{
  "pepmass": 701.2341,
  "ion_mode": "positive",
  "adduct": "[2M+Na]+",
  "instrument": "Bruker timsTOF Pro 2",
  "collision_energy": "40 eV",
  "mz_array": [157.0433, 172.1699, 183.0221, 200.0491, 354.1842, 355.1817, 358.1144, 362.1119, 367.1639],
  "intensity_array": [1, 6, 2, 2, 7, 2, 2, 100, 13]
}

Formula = C18H17N3O4
Smiles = COc1ccc(C2CC2C(=O)NCc2noc(-c3ccco3)n2)cc1
